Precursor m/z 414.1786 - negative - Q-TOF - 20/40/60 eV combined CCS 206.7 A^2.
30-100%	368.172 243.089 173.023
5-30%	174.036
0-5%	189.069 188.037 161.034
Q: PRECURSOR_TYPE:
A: [M+HCOO]-
Q: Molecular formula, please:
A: C19H23N5O3
Q: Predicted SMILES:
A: CC1CCCC1NC(=O)N1CCN(c2oc(-c3ccco3)nc2C#N)CC1
